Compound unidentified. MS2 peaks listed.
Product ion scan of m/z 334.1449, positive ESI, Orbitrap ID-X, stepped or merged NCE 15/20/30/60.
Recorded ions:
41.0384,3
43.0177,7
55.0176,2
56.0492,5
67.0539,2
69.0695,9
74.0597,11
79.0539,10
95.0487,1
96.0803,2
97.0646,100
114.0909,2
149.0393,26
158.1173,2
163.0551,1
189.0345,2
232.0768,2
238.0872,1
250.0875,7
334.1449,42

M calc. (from [M+H]+): 334.1449 - 1.0073 = 333.1376 Da
Note: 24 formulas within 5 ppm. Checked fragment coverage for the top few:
C18H20FNO4 0.0 ppm, 100%
C14H25ClN3O2P +1.0 ppm, 99%
C11H17F2N7O3 +4.6 ppm, 99%
Selected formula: C18H20FNO4 (error 0.0 ppm, RDBE 9).
Main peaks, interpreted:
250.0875 C13H13FNO3+, loss of C5H8O
149.0393 C9H6FO+, loss of C9H15NO3
97.0646 C6H9O+, loss of C12H12FNO3
79.0539 C6H7+, loss of C12H14FNO4
74.0597 C3H8NO+, loss of C15H13FO3
69.0695 C5H9+, loss of C13H12FNO4
56.0492 C3H6N+, loss of C15H15FO4
43.0177 C2H3O+, loss of C16H18FNO3
Substructures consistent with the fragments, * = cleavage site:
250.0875 *CN(CCO*)C(=O)Cc1coc2cc(F)ccc12
149.0393 *Cc1coc2cc(F)ccc12
97.0646 *CC1(*)CCCOC1
ID: C1COC2(CCCOC2)CN1C(=O)Cc1coc2cc(F)ccc12  FORMULA: C18H20FNO4
